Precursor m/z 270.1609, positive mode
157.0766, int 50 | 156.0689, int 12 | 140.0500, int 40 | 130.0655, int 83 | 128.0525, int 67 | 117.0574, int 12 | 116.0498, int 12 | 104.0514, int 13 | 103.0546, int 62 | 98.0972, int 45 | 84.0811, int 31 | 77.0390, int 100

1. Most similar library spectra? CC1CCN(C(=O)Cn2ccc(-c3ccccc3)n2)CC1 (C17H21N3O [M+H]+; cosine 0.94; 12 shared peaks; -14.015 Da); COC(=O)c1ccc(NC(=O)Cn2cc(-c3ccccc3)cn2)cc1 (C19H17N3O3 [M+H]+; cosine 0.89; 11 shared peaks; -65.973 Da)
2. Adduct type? [M+H]+
3. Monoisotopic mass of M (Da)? 269.1528
4. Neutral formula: C16H19N3O
5. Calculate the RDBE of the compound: 9
6. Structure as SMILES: O=C(Cn1ccc(-c2ccccc2)n1)N1CCCCC1
7. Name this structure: 2-(3-phenyl-1H-pyrazol-1-yl)-1-(piperidin-1-yl)ethan-1-one
8. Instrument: Bruker timsTOF Pro 2
9. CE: 60 eV
10. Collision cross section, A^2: 165.6
